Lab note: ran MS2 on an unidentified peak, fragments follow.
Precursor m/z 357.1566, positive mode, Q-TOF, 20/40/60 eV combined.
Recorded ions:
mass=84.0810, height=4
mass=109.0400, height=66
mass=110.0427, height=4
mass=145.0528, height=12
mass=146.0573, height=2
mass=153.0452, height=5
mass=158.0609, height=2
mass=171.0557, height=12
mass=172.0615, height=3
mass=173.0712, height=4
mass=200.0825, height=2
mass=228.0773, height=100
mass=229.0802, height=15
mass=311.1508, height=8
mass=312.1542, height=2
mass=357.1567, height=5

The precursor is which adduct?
[M+H]+
Determine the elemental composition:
C18H20N4O4
Identify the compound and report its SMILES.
Cn1cc(C(=O)Nc2cccc(C(=O)N3CCCCC3C(=O)O)c2)cn1
